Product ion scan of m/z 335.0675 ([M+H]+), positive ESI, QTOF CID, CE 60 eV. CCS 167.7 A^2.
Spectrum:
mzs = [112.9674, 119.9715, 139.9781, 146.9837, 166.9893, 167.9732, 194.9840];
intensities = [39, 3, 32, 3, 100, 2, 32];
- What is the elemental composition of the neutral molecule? C13H13F3N2O3S
- SMILES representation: O(CC)C(=O)c1nc(NC(=O)CCCC#C)sc1C(F)(F)F
